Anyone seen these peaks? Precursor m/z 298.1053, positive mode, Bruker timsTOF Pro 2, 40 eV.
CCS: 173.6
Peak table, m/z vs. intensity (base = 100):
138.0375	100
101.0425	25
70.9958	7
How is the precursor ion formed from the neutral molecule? [M+H]+. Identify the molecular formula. C13H19N3OS2. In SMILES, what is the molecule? N(Cc1csc(C2CC2)n1)C(=O)NC1CCCSC1.
